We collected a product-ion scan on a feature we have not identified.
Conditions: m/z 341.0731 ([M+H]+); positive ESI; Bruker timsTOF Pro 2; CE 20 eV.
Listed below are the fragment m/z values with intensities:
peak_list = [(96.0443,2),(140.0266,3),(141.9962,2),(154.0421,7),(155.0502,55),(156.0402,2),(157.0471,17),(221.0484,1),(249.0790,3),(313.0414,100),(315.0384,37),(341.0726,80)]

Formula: C15H17ClN2O3S
Smiles: c1(N(CC)S(=O)(=O)c2cnccc2OCC)ccccc1Cl
